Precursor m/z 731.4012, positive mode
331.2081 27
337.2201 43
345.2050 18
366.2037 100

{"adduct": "[2M+H]+", "formula": "C19H23N7O", "instrument": "Bruker timsTOF Pro 2", "collision_energy": "20 eV", "ccs": "243.8"}
